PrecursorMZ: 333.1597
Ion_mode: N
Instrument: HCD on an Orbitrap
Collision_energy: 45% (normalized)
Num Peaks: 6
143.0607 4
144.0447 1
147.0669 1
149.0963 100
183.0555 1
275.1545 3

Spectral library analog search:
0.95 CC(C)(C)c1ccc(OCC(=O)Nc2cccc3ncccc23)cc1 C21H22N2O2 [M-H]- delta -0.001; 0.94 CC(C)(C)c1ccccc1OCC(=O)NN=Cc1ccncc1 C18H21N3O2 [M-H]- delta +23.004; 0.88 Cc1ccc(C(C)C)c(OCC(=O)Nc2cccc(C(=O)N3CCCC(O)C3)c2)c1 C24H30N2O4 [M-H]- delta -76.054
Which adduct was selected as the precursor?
[M-H]-
Empirical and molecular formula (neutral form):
C21H22N2O2
Determine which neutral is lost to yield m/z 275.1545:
C2H2O2
Structure, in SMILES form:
Cc1ccc(C(C)C)c(OCC(=O)Nc2cccc3ncccc23)c1
What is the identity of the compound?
2-(2-isopropyl-5-methylphenoxy)-N-(5-quinolinyl)acetamide
